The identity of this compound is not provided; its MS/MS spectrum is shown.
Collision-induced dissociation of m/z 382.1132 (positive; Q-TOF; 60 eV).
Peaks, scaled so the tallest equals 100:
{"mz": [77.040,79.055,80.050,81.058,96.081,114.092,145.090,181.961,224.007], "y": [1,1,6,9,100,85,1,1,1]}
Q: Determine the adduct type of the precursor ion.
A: [M+H]+
Q: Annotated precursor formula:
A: C17H25BrN3O2+
Q: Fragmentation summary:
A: 114.092 C6H12NO+; 96.081 C6H10N+; 81.058 C5H7N+; 80.050 C5H6N+
Q: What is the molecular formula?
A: C17H24BrN3O2
Q: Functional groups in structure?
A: amide, alcohol, tertiary amine, aniline nitrogen, benzene ring, pyrrolidine, aryl bromide
Q: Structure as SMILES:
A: CN1CC(O)CC1(C)C(=O)NC1CCN(c2ccccc2Br)C1
